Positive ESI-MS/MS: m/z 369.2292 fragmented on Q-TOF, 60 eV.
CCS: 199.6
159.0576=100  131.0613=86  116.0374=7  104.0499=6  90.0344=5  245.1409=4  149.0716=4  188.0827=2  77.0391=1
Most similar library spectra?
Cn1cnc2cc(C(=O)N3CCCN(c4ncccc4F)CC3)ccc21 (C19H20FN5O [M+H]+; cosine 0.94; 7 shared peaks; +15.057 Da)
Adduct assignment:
[M+H]+
Possible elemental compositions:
C13H30ClFN8O (+1.1 ppm), C21H28N4O2 (+1.9 ppm), C16H29ClN8 (+4.2 ppm); 41 CHNOPSFCl formulas within 10 ppm
Elemental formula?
C21H28N4O2
Interpreted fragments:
159.0576 C9H7N2O+, 131.0613 C8H7N2+, 116.0374 C7H4N2+
What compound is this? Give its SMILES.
Cn1cnc2cc(C(=O)N3CCN(C(=O)CC4CCCCC4)CC3)ccc21
